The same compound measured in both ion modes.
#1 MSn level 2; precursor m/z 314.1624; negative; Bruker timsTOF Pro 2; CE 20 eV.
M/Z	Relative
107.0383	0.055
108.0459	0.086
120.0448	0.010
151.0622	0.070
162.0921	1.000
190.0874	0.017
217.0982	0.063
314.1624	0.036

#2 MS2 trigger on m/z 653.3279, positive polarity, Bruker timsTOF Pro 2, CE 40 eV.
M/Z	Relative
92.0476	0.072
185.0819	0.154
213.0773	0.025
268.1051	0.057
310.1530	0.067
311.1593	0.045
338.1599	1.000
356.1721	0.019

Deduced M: 315.1697 from 314.1624 as [M-H]-; 315.1693 from 653.3279 as [2M+Na]+.
Q: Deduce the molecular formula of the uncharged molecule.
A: C16H21N5O2
Q: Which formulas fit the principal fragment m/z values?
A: from the [M-H]- precursor, 162.0921 C10H12NO-; 151.0622 C6H7N4O-; 108.0459 C6H6NO-; 107.0383 C4H3N4-
Q: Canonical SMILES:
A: CCC1CN(C(=O)Cn2nnnc2C(C)C)c2ccccc2O1
